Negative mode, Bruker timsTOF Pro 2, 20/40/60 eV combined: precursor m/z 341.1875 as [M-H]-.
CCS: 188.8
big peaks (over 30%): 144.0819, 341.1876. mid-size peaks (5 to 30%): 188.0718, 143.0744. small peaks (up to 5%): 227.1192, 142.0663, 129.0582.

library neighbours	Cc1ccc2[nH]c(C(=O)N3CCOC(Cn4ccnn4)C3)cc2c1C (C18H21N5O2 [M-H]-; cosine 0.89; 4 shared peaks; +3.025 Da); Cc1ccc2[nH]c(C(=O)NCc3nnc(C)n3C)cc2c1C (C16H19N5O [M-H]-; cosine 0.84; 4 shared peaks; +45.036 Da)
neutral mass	342.1943
candidate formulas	C20H26N2O3 (+1.3 ppm), C14H27N6O2P (+4.3 ppm), C12H31ClN6OS (-6.1 ppm); 38 CHNOPSFCl formulas within 10 ppm
formula	C20H26N2O3
fragments	227.1192 C14H15N2O-; 144.0819 C10H10N-; 143.0744 C10H9N-
smiles	Cc1ccc2[nH]c(C(=O)N3CC(C)OC4(CCOCC4)C3)cc2c1C
name	4-(4,5-dimethyl-1H-indole-2-carbonyl)-2-methyl-1,9-dioxa-4-azaspiro[5.5]undecane
